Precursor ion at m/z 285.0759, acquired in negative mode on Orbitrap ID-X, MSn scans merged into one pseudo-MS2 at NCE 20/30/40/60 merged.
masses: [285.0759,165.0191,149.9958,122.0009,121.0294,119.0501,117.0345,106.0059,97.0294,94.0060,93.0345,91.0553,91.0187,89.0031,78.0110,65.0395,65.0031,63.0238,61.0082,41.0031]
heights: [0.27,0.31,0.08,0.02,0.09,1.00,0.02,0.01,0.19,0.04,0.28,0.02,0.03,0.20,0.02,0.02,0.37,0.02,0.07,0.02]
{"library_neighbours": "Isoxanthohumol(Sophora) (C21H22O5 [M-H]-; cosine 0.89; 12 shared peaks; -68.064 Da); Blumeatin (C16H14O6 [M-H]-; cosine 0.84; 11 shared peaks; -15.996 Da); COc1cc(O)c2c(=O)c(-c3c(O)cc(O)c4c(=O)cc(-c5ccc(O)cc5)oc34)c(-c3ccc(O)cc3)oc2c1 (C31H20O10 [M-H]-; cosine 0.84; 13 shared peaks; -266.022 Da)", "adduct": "[M-H]-", "neutral_mass": "286.0841", "candidate_formulas": "C17H15FOS (+1.4 ppm), C16H14O5 (-3.3 ppm), C8H16ClFN4O4 (-4.3 ppm), C10H19ClO7 (+4.4 ppm); 21 CHNOPSFCl formulas within 5 ppm", "formula": "C16H14O5", "fragments": "165.0191 C8H5O4-; 119.0501 C8H7O-; 97.0294 C5H5O2-; 93.0345 C6H5O-; 89.0031 C6HO-", "class": "Flavonoids / O-methylated flavonoids", "smiles": "COc1cc(O)c2c(c1)OC(c1ccc(O)cc1)CC2=O", "name": "Sakuranetin", "reported_from": "Piper crassinervium, Populus tremuloides and 53 more"}
